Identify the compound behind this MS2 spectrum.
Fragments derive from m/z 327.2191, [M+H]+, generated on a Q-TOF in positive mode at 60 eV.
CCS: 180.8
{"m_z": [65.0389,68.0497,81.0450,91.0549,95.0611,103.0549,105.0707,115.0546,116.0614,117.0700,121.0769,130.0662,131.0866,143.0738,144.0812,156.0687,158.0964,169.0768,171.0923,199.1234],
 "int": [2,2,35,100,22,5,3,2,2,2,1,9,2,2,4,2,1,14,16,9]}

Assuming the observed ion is [M+H]+, M is 327.2191 - 1.0073 = 326.2118 Da.
Exam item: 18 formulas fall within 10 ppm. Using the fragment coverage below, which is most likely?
C16H27FN4O2 +0.1 ppm, 75%
C17H31N2O2P -1.5 ppm, 75%
C19H26N4O +3.6 ppm, 99%
C16H30N4OS -6.8 ppm, 74%
C12H23FN10 +8.3 ppm, 87%
Fragment-based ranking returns C19H26N4O; error = +3.6 ppm, RDBE = 9.
Major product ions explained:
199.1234 C13H15N2+, loss of C6H12N2O
103.0549 C8H7+, loss of C11H20N4O
95.0611 C5H7N2+, loss of C14H20N2O
91.0549 C7H7+, loss of C12H20N4O; benzyl/tropylium
81.0450 C4H5N2+, loss of C15H22N2O
Everything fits 2,2-dimethyl-N-{[1-(3-phenylpropyl)-1H-imidazol-2-yl]methyl}azetidine-1-carboxamide, C19H26N4O, SMILES CC1(C)CCN1C(=O)NCc1nccn1CCCc1ccccc1.
Heads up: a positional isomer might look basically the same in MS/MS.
